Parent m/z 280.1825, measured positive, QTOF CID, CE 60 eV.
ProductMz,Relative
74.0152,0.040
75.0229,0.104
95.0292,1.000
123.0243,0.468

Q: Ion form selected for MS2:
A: [M+H]+
Q: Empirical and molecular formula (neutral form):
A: C15H22FN3O
Q: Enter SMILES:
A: Fc1cccc(C(=O)NCC(C)N2CCN(C)CC2)c1
